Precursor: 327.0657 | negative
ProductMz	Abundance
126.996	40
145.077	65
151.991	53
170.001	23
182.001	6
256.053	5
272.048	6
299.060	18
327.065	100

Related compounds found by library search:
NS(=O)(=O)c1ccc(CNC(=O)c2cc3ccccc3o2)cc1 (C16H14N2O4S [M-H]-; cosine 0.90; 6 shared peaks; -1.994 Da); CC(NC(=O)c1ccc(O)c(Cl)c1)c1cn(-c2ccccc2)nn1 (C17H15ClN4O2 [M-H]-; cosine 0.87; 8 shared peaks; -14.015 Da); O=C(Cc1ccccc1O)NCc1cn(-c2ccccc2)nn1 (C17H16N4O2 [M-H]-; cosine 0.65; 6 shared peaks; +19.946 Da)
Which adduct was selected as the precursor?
[M-H]-
Based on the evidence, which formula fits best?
C16H13ClN4O2
Write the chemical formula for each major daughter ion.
182.001 C8H5ClNO2-, 170.001 C7H5ClNO2-, 151.991 C7H3ClNO-, 126.996 C6H4ClO-
Seeing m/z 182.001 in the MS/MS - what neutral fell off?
C8H7N3
Identified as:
3-chloro-4-hydroxy-N-[(1-phenyl-1H-1,2,3-triazol-4-yl)methyl]benzamide
Structure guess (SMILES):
O=C(NCc1cn(-c2ccccc2)nn1)c1ccc(O)c(Cl)c1
Instrument:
Bruker timsTOF Pro 2
CE:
20 eV
CCS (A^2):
184.3
